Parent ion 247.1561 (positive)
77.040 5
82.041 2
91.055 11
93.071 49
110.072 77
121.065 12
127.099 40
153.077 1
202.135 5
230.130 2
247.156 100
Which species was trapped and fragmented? [M+H-NH3]+
Exact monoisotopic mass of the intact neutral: 263.1746
Neutral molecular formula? C13H21N5O
Fragment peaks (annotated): 127.099 C5H11N4+, 121.065 C8H9O+, 110.072 C5H8N3+, 93.071 C7H9+, 91.055 C7H7+, 77.040 C6H5+
Elucidated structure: n1cc(CNC(=O)C2CC3CC(N)C3C2)nn1CC
Exam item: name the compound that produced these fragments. rac-(1R,5R,6S)-6-amino-N-[(2-ethyl-2H-1,2,3-triazol-4-yl)methyl]bicyclo[3.2.0]heptane-3-carboxamide
Instrument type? Bruker timsTOF Pro 2
Collision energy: 20 eV
CCS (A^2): 159.6
